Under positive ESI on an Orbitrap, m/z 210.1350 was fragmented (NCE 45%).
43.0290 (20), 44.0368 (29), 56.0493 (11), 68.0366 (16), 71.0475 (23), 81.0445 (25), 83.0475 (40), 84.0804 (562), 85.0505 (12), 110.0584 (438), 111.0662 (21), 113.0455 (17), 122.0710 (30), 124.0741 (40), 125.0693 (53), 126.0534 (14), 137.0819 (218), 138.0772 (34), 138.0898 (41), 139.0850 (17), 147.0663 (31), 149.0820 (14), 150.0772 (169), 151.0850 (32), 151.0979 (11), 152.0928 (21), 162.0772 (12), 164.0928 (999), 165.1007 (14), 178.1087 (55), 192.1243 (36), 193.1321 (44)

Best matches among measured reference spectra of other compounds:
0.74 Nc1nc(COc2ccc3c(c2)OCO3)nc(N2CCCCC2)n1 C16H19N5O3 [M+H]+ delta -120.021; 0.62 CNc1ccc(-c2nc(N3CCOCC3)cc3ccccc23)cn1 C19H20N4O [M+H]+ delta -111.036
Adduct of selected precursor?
[M+H]+
Possible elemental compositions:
C9H15N5O (+0.3 ppm)
Formula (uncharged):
C9H15N5O
Fragment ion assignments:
193.1321 C9H15N5+; 178.1087 C8H12N5+; 164.0928 C7H10N5+; 150.0772 C6H8N5+; 137.0819 C6H9N4+; 125.0693 C4H7N5+; 110.0584 C4H6N4+; 84.0804 C5H10N+
Into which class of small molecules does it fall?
Amines
Tentative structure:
N=c1nc(N2CCCCC2)cc(N)n1O
What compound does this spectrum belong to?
minoxidil
